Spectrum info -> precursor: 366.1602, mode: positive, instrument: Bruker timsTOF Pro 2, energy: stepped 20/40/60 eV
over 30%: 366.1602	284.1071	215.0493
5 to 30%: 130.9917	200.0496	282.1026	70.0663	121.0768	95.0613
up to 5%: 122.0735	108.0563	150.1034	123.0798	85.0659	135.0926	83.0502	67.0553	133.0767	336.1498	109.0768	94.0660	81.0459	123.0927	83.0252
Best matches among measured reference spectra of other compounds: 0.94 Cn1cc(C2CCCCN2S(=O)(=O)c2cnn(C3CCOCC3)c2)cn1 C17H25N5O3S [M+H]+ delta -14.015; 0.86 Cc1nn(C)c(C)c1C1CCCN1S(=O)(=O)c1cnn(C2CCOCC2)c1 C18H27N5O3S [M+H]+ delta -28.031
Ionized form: [M+H]+
Elemental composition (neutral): C16H23N5O3S
Which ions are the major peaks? 284.1071 C12H18N3O3S+; 282.1026 C11H16N5O2S+; 130.9917 C3H3N2O2S+
Substructure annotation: sulfonamide, pyrrolidine, pyrazole
What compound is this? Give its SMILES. C1COCCC1n1cc(S(=O)(=O)N2CCCC2c2cnn(C)c2)cn1
